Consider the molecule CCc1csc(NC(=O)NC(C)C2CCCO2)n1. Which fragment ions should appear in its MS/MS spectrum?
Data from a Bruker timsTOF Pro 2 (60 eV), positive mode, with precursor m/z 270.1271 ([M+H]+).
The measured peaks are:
LARGE, over 30%:
114.0249 [C4H6N2S+] 129.0485 [C5H9N2S+]
MEDIUM, 5 to 30%:
70.9950 72.0028 85.0105 87.0263 102.0376 140.0042 [C5H4N2OS+] 155.0280 [C6H7N2OS+]
SMALL, up to 5%:
101.0170 [C3H5N2S+] 112.0091 [C4H4N2S+] 128.0175
